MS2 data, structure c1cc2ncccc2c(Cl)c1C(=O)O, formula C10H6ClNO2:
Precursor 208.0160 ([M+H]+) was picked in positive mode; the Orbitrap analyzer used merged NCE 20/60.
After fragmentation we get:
102.0462 5
119.0490 4
128.0493 27 C9H6N+
129.0571 19 C9H7N+
164.0261 34 C9H7ClN+
208.0160 100 C10H7ClNO2+
